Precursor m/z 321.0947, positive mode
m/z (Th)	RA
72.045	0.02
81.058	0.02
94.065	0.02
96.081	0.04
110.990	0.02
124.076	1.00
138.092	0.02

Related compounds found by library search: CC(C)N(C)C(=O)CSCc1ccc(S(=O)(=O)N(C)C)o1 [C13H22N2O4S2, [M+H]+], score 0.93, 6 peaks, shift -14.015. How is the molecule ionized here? [M+H]+. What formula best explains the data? C12H20N2O4S2. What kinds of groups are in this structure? amide; sulfonamide; thioether; furan. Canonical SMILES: CCCNC(=O)CSCc1ccc(S(=O)(=O)N(C)C)o1. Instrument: Bruker timsTOF Pro 2. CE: 40 eV. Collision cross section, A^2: 165.0.
